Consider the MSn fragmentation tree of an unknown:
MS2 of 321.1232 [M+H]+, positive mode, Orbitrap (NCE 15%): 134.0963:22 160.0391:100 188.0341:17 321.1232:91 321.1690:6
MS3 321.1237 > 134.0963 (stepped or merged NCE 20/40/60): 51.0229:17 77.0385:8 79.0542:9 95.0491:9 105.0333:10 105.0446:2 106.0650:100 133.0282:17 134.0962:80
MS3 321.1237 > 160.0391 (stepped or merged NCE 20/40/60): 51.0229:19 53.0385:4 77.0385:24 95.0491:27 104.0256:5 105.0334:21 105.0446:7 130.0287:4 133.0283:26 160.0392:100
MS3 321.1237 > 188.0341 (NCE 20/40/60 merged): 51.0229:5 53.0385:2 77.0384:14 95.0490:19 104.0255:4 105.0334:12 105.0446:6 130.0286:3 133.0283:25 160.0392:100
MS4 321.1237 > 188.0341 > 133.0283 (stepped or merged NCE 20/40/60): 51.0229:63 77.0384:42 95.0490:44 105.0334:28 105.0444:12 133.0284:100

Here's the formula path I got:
C19H17N2O3+ -(C10H5NO3)-> C9H12N+
C19H17N2O3+ -(C10H11NO)-> C9H6NO2+
C19H17N2O3+ -(C9H11N)-> C10H6NO3+ -(C2HNO)-> C8H5O2+
Which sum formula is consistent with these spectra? C19H16N2O3
Best-matching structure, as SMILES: O=C1c2ccccc2C(=O)N1CC(=O)N1CCCc2ccccc21
